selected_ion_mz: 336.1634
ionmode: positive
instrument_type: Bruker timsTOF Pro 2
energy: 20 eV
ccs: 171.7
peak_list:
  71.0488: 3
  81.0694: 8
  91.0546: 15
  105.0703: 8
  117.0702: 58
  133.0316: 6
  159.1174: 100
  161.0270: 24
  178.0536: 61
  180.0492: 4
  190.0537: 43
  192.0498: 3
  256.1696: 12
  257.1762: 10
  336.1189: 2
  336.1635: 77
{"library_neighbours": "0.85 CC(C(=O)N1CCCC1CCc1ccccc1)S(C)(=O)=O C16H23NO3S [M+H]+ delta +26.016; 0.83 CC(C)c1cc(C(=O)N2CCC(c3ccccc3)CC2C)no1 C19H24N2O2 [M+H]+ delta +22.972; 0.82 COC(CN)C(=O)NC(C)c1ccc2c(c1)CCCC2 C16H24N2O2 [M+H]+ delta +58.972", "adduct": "[M+H]+", "neutral_mass": "335.1555", "candidate_formulas": "C16H19F2N5O (+1.1 ppm), C15H26FNO4S (-1.6 ppm), C18H25NO3S (+1.8 ppm), C15H23F2NO5 (+5.1 ppm); 38 CHNOPSFCl formulas within 10 ppm", "formula": "C18H25NO3S", "diagnostic_ions": "91.0546 = benzyl/tropylium", "smiles": "CC1C(Cc2ccccc2)CCN1C(=O)C1(S(C)(=O)=O)CCC1", "name": "3-benzyl-1-(1-methanesulfonylcyclobutanecarbonyl)-2-methylpyrrolidine"}
